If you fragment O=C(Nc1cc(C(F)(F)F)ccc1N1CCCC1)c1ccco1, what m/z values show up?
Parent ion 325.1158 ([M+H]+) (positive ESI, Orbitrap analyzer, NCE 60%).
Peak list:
53.038[45],
69.033[35],
81.033[387],
95.012[999],
97.028[246],
187.048[96],
200.055[46],
215.042[22],
229.095[140],
237.063[31]
